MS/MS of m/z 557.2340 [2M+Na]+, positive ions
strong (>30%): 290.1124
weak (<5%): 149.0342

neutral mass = 267.1219
formula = C12H17N3O4
smiles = C(=O)(O)C1(CNC(=O)c2cc(C)[nH]n2)CCOCC1
name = 4-{[(5-methyl-1H-pyrazol-3-yl)formamido]methyl}oxane-4-carboxylic acid
instrument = Bruker timsTOF Pro 2
collision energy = 40 eV
ccs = 279.7
